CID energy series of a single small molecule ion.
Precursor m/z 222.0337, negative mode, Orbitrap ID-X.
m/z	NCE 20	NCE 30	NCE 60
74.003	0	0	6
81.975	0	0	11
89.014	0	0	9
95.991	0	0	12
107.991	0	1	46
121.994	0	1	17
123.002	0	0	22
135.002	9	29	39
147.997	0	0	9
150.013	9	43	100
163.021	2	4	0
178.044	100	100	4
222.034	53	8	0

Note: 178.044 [C8H8N3S-] is the top peak at low CE, replaced by 150.013 [C6H4N3S-] once the energy is high.
adduct: [M-H]-
fragments: 178.044 C8H8N3S-; 150.013 C6H4N3S-; 135.002 C6H3N2S-
formula: C9H9N3O2S
smiles: CC(Nc1ncnc2sccc12)C(=O)O
